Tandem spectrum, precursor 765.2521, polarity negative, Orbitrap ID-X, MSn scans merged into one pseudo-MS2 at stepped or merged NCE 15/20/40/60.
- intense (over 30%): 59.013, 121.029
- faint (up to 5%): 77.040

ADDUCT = [M+Cl]-
NEUTRAL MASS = 730.2837
FORMULA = C37H46O15
FRAGMENTS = 121.029 C7H5O2-, 77.040 C6H5-, 59.013 C2H3O2-
DIAGNOSTIC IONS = 59.013 = acetate or sugar cross-ring ion
CLASS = Organic acids and derivatives > Carboxylic acids and derivatives
GROUPS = ester, ketone, alcohol, benzene ring
SMILES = C=C1C(OC(C)=O)C(OC(=O)c2ccccc2)C(OC(C)=O)C(C)(C)C2OC(O)(C(C)C2=O)C2(OC(C)=O)CC(C)C(OC(C)=O)C2C1OC(C)=O
NAME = Kansuinin A
MAIN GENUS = Euphorbia
